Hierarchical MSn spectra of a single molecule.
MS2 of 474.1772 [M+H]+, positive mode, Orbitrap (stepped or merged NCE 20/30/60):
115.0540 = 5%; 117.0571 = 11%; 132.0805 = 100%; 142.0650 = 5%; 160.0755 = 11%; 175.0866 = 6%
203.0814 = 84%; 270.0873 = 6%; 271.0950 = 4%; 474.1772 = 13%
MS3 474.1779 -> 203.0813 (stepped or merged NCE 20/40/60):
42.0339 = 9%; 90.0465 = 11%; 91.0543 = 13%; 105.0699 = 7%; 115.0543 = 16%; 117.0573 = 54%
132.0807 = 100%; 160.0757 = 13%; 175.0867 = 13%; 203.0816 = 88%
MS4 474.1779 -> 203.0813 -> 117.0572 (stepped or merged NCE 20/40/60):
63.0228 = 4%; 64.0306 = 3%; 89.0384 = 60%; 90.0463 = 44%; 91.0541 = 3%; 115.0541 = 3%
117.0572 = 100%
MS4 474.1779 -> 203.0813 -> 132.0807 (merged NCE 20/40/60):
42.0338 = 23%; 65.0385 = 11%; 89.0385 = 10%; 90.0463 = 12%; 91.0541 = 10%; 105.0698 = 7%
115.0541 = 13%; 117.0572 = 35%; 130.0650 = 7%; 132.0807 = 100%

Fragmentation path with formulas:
C25H24N5O5+ -(C14H13N3O3)-> C11H11N2O2+ -(C3H4NO2)-> C8H7N+
C25H24N5O5+ -(C14H13N3O3)-> C11H11N2O2+ -(C2HNO2)-> C9H10N+
Q: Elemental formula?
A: C25H23N5O5
Q: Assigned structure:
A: Cc1cc(-c2cc(C(=O)NCc3cccc(C4(C)NC(=O)NC4=O)c3)c3c(C)noc3n2)c(C)o1
